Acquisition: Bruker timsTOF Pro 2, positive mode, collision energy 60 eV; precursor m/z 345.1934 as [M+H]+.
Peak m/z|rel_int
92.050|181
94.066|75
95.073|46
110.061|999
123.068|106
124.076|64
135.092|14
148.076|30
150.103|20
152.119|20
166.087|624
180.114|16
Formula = C18H24N4O3
Smiles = Cc1ccn(CC(C)(O)C(=O)N2CCC(c3ccn[nH]3)CC2)c(=O)c1
